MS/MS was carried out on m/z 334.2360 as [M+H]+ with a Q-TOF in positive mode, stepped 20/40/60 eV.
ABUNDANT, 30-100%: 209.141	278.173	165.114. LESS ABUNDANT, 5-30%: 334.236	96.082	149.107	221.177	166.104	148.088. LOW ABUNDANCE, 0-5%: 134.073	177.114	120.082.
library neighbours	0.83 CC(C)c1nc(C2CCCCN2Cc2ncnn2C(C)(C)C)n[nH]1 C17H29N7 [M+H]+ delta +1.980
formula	C16H27N7O
smiles	COCc1n[nH]c(C2CCCCN2Cc2ncnn2C(C)(C)C)n1
